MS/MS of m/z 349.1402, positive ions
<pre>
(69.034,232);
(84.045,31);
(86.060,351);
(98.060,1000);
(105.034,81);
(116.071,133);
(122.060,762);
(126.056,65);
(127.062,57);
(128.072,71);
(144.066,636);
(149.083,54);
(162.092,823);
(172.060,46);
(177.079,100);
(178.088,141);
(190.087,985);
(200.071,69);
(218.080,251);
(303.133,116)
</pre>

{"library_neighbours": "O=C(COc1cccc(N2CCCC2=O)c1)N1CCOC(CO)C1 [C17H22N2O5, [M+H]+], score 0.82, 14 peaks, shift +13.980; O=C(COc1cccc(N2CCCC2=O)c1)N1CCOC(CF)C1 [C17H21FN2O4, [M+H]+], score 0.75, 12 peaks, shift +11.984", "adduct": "[M+H]+", "formula": "C17H20N2O6", "fragments": "190.087 C11H12NO2+; 162.092 C10H12NO+; 144.066 C6H10NO3+; 122.060 C7H8NO+; 98.060 C5H8NO+", "smiles": "C1CCC(=O)N1c1cccc(OCC(=O)N2CCOC(C(=O)O)C2)c1", "instrument": "Bruker timsTOF Pro 2", "collision_energy": "40 eV", "ccs": "171.3"}
